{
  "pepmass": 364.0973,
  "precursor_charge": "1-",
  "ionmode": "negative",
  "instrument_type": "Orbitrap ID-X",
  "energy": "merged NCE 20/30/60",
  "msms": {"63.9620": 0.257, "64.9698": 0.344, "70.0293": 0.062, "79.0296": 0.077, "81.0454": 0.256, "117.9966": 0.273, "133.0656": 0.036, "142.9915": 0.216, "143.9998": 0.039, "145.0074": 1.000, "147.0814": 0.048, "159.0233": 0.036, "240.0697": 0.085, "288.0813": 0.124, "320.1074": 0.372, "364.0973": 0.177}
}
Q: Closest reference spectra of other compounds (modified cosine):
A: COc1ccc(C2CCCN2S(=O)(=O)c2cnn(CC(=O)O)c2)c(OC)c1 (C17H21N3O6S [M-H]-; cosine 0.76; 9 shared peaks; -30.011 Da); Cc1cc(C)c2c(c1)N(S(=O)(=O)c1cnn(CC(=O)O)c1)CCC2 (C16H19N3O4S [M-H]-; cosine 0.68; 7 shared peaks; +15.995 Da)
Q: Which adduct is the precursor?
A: [M-H]-
Q: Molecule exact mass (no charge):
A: 365.1045
Q: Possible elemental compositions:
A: C12H15F4N7S (0.0 ppm), C16H19N3O5S (+0.1 ppm), C18H16N5O2P (+1.1 ppm), C16H25ClFNOS2 (-1.2 ppm); 58 CHNOPSFCl formulas within 5 ppm
Q: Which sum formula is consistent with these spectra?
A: C16H19N3O5S
Q: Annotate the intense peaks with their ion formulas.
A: 320.1074 C15H18N3O3S-, 145.0074 C4H5N2O2S-, 117.9966 C3H4NO2S-, 64.9698 HO2S-, 63.9620 O2S-
Q: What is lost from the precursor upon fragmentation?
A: CO2 (carbon dioxide) to 320.1074
Q: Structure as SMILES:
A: COc1cccc(C2CCCN2S(=O)(=O)c2cnn(CC(=O)O)c2)c1
